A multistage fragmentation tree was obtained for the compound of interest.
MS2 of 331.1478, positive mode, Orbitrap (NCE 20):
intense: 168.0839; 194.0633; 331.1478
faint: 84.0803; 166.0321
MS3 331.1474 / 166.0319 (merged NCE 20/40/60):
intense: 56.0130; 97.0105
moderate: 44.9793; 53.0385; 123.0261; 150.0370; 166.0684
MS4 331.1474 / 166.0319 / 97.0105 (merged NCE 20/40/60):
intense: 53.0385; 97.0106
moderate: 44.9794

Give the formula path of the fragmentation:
C18H23N2O2S+, minus C10H15NO gives C8H8NOS+, minus C3H3NO gives C5H5S+
Adduct: [M+H]+
Formula: C18H22N2O2S
Smiles: CCOc1ccc(NC(=O)N2CCC(c3cccs3)CC2)cc1
